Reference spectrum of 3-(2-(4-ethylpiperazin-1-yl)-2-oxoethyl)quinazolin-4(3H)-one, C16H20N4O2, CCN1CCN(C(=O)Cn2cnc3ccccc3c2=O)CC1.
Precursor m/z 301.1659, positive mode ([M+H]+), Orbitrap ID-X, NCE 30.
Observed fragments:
- > 30 %: 115.123 / 159.055 / 187.050
- 5–30 %: 301.166
- ≤ 5 %: 177.066
